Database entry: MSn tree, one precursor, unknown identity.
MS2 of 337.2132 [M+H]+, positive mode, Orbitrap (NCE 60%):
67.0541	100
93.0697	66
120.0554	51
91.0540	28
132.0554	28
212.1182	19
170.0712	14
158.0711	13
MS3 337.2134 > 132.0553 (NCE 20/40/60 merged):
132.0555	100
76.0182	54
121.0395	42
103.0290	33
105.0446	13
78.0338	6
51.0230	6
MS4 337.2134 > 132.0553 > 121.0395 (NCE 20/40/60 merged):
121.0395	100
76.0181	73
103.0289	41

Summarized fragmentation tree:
C19H25N6+ -(C12H19N3)-> C7H6N3+
Question: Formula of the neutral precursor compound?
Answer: C19H24N6
Question: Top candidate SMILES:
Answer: C1CC2CC(n3cc(C(C)(C)C)nn3)CC1N2c1cccc(C#N)n1
